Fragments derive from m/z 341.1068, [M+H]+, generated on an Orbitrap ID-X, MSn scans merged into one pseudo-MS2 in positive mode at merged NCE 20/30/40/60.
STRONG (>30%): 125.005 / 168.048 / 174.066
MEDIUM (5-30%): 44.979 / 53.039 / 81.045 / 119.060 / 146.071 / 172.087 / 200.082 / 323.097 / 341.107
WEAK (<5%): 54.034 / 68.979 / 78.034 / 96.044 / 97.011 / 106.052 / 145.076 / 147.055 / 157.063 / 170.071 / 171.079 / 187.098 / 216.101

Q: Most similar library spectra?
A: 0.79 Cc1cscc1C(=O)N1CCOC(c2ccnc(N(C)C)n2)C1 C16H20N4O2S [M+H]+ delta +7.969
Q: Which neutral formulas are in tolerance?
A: C17H16N4O2S (+0.4 ppm), C15H18FN2O4P (+2.1 ppm), C22H13FN2O (-4.9 ppm), C10H13FN10OS (+4.9 ppm); 45 CHNOPSFCl formulas within 5 ppm
Q: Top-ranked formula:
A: C17H16N4O2S
Q: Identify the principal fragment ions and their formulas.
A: 174.066 C9H8N3O+, 168.048 C8H10NOS+, 125.005 C6H5OS+
Q: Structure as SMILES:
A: Cc1csc(C(=O)NCCn2ccn3nc(-c4ccco4)cc23)c1
